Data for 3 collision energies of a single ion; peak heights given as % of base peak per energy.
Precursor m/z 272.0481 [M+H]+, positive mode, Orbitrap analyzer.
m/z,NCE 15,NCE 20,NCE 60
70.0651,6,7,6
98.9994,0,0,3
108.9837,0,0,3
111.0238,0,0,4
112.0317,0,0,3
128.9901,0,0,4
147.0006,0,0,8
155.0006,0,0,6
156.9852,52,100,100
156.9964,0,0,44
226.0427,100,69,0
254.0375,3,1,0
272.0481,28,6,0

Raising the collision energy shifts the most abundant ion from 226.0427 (C11H10ClFNO+) to 156.9852 (C7H3ClFO+).
FORMULA: C12H11ClFNO3
SMILES: O=C(O)C1CCCN1C(=O)c1cccc(F)c1Cl
